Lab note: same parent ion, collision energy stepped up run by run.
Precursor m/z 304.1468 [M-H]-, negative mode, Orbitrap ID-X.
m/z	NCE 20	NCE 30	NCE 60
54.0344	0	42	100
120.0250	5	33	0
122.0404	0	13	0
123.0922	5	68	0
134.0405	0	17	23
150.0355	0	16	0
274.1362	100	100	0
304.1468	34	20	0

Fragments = 274.1362 C15H17FN3O-, 134.0405 C8H5FN-, 123.0922 C7H11N2-, 122.0404 C7H5FN-, 120.0250 C7H3FN-
Formula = C16H20FN3O2
Smiles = CC(C)c1cc(C(=O)NC(CO)c2ccc(F)cc2)n(C)n1
